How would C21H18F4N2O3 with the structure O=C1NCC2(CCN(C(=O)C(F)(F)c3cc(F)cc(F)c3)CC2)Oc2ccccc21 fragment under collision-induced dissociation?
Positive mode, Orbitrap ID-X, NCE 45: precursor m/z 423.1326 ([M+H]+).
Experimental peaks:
strong (>30%): 121.0280
medium (5-30%): 163.0163 96.0804
weak (<5%): 286.0851 238.0835 235.1040
